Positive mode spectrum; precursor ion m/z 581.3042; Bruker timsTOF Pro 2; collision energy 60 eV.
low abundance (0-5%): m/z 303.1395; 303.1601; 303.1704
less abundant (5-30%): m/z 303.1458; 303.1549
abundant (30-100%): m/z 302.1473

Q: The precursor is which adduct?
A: [2M+Na]+
Q: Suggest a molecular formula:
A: C14H21N3O3
